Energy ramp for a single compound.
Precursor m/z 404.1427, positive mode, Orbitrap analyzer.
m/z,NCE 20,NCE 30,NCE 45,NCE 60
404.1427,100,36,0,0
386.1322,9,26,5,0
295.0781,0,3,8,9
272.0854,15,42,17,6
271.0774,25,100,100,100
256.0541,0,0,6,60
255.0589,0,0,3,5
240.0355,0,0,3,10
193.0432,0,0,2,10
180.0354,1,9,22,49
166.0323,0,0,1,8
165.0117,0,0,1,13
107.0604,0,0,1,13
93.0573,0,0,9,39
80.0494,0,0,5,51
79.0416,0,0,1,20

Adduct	[M+H]+
Fragments	386.1322 C23H20N3OS+; 272.0854 C14H14N3OS+; 256.0541 C13H10N3OS+; 240.0355 C13H8N2OS+; 193.0432 C9H9N2OS+; 180.0354 C8H8N2OS+; 107.0604 C6H7N2+; 93.0573 C6H7N+
Formula	C23H21N3O2S
Smiles	COc1ccc2nc(N(Cc3ccncc3)C(=O)CCc3ccccc3)sc2c1
